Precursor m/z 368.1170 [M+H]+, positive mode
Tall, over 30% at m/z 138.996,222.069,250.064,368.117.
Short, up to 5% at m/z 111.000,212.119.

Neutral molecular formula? C20H18ClN3O2. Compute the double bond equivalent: 13. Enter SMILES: N#Cc1ccc(NC(=O)C2CCN(C(=O)c3ccc(Cl)cc3)CC2)cc1. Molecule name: 1-(4-chlorobenzoyl)-N-(4-cyanophenyl)piperidine-4-carboxamide. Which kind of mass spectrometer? Bruker timsTOF Pro 2. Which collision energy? 20 eV. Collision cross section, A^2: 198.1.
